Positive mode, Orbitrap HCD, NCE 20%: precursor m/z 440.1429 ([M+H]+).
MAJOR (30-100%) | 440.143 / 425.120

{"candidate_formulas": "C26H21N3O2S (+0.4 ppm), C10H21F4N9O4S (-3.9 ppm), C19H25ClF3NO5 (-3.9 ppm); 121 CHNOPSFCl formulas within 5 ppm", "formula": "C26H21N3O2S", "fragments": "425.120 C25H19N3O2S+", "neutral_losses": "CH3 (a methyl radical) to 425.120", "class": "Imidazoles", "smiles": "COc1ccc2cc(-c3nc(-c4ccc([S+](C)[O-])cc4)[nH]c3-c3ccncc3)ccc2c1"}
